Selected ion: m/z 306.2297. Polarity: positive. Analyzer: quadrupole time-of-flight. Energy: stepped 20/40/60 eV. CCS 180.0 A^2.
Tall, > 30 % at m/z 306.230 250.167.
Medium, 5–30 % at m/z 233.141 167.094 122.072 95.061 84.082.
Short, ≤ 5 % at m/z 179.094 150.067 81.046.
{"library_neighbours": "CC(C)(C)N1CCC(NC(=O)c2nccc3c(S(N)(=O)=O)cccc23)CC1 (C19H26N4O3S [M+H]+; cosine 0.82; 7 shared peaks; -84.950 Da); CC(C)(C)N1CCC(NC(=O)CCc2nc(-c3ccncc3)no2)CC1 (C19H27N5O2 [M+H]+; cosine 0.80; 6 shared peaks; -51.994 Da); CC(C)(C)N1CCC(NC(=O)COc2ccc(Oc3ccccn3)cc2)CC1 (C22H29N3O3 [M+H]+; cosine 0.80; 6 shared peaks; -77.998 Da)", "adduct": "[M+H]+", "neutral_mass": "305.2216", "candidate_formulas": "C16H27N5O (+2.8 ppm), C15H32ClN3O (-3.2 ppm), C16H35NS2 (+4.4 ppm), C15H31NO5 (+7.2 ppm); 7 CHNOPSFCl formulas within 10 ppm", "formula": "C16H27N5O", "fragments": "250.167 C12H20N5O+; 167.094 C7H11N4O+; 122.072 C6H8N3+", "name": "N-(1-tert-butylpiperidin-4-yl)-6-methyl-2-(methylamino)pyrimidine-4-carboxamide", "smiles": "CNc1nc(C)cc(C(=O)NC2CCN(C(C)(C)C)CC2)n1"}
